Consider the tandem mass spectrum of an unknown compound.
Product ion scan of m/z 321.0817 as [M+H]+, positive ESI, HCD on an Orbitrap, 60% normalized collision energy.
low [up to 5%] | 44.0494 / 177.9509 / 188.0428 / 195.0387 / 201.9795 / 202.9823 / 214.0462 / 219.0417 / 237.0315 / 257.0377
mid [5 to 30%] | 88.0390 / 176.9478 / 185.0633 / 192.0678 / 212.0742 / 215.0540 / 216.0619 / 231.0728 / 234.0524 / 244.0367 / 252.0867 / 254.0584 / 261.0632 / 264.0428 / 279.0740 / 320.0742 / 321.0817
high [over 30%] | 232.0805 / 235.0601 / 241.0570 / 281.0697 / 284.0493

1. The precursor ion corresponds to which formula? C14H11F6N2+
2. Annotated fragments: 281.0697 C14H9F4N2+; 235.0601 C13H8F3N+; 232.0805 C13H10F2N2+
3. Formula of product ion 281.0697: C14H9F4N2+
4. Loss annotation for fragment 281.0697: F2H2
5. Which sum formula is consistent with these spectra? C14H10F6N2
6. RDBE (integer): 8
7. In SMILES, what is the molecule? Nc1ccc(-c2ccc(N)cc2C(F)(F)F)c(C(F)(F)F)c1
